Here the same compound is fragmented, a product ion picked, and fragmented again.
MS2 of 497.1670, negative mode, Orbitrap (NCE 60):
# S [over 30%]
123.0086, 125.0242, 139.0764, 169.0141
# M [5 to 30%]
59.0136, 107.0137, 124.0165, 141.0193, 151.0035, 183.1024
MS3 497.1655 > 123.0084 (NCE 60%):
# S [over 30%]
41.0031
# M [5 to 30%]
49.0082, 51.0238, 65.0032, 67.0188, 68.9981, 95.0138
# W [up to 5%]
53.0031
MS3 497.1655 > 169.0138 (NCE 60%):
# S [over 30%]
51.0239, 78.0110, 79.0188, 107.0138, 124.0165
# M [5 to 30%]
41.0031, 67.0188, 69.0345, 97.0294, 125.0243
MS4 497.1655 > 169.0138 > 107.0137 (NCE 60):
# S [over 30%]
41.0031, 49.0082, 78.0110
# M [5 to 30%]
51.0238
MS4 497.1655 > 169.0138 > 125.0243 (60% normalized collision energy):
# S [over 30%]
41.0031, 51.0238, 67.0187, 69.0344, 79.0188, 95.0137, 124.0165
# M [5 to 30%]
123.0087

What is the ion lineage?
C23H29O12- -(C17H26O9)-> C6H3O3-
C23H29O12- -(C16H24O7)-> C7H5O5- -(CH2O3)-> C6H3O2-
C23H29O12- -(C16H24O7)-> C7H5O5- -(CO2)-> C6H5O3-
Anyone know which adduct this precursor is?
[M-H]-
So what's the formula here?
C23H30O12
Can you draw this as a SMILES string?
CC(C)(O)C1CC=C(C(=O)OCC2OC(Oc3c(O)cc(C(=O)O)cc3O)C(O)C(O)C2O)CC1
What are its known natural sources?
Eucalyptus globulus
